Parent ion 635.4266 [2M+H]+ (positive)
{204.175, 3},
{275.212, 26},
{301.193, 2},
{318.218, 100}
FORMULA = C18H27N3O2
SMILES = CC(NC(N)=O)C(=O)N1CCC(Cc2ccc(C(C)C)cc2)C1
INSTRUMENT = Bruker timsTOF Pro 2
COLLISION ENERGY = 20 eV
CCS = 244.5
